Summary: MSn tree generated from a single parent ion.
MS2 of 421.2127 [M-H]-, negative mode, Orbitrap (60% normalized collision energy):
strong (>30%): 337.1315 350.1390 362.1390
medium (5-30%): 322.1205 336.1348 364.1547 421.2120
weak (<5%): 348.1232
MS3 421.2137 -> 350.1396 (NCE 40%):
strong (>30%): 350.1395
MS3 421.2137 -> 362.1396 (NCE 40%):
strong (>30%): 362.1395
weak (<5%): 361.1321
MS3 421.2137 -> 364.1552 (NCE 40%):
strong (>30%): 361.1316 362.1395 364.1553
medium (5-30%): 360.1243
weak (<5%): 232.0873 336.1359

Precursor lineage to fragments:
C26H25N6- -(C4H9N)-> C22H16N5-
C26H25N6- -(C3H9N)-> C23H16N5-
C26H25N6- -(C3H7N)-> C23H18N5-
formula: C26H26N6
smiles: Cc1ccc(-c2nc3ccc(-c4nc5ccc(N6CCN(C)CC6)cc5[nH]4)cc3[nH]2)cc1
